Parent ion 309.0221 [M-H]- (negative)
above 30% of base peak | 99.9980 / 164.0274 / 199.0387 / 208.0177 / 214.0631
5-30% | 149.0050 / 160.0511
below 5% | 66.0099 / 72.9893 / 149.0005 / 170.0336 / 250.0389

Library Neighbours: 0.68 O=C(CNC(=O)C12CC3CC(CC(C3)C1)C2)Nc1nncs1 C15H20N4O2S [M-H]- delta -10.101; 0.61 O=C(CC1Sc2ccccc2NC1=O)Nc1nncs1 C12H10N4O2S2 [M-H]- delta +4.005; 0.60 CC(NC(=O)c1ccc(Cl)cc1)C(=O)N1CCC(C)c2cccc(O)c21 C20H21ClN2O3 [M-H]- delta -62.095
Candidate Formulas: C12H11ClN4O2S (+0.8 ppm), C10H12F6S2 (+3.0 ppm), C8H9F2N4O5P (+4.9 ppm), C13H9F2N2O3P (-8.1 ppm), C8H13ClF2O8 (+8.6 ppm); 88 CHNOPSFCl formulas within 10 ppm
Formula: C12H11ClN4O2S
Precursor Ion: C12H10ClN4O2S-
Smiles: C(=O)(Nc1nncs1)C(C)NC(=O)c1ccccc1Cl
Name: 2-[(2-chlorophenyl)formamido]-N-(1,3,4-thiadiazol-2-yl)propanamide
Instrument: Bruker timsTOF Pro 2
Collision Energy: 40 eV
Ccs: 170.8
